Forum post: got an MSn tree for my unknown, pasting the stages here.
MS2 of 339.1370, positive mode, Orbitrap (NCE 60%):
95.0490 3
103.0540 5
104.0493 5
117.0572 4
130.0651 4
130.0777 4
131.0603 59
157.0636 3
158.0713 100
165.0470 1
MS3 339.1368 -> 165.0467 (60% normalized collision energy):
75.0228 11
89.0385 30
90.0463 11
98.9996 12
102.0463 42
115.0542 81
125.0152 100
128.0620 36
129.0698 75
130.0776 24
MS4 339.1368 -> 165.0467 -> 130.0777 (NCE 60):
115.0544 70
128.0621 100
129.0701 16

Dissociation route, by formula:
C19H20ClN4+ -(C9H10N4)-> C10H10Cl+ -(Cl)-> C10H10+
Precursor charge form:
[M+H]+
Deduce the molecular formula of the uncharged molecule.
C19H19ClN4
Identify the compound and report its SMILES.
Clc1cccc(C2(CNC(c3ccccc3)c3ncn[nH]3)CC2)c1
